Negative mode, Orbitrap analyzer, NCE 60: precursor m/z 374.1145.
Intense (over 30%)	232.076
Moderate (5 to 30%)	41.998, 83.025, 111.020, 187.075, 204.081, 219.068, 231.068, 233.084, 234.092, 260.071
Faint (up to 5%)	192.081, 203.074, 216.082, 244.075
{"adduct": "[M-H]-", "candidate_formulas": "C21H17N3O4 (-0.3 ppm), C15H22ClF4NO3 (-1.8 ppm), C16H26ClN3OS2 (+3.2 ppm), C13H22Cl2F3N5 (+3.6 ppm), C10H19F2N5O8 (+4.3 ppm); 56 CHNOPSFCl formulas within 5 ppm", "formula": "C21H17N3O4", "fragments": "232.076 C16H10NO-, 111.020 C4H3N2O2-, 41.998 CNO-", "diagnostic_ions": "41.998 = cyanate", "smiles": "C12Cc3c([nH]c4ccccc34)C(c3ccc4c(c3)OCO4)N1C(=O)CNC2=O", "name": "Nortadalafil"}
